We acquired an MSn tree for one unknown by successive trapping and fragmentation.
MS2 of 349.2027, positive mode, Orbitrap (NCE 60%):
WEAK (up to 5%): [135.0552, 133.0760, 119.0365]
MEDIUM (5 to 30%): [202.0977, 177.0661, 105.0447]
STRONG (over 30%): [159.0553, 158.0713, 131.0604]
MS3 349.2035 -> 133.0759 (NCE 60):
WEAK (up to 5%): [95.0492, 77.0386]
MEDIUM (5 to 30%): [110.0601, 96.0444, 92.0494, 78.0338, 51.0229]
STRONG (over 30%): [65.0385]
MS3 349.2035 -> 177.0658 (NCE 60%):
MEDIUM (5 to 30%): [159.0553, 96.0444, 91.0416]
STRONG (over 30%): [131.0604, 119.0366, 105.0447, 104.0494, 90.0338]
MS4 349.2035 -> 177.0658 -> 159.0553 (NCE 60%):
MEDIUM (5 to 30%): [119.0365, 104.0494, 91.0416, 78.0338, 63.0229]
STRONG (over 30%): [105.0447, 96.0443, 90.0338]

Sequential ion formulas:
C21H25N4O+ -(C13H16N2O)-> C8H9N2+
adduct: [M+H]+
formula: C21H24N4O
smiles: CCc1ccc(C2CNCCN2C(=O)c2nc(C)n3ccccc23)cc1
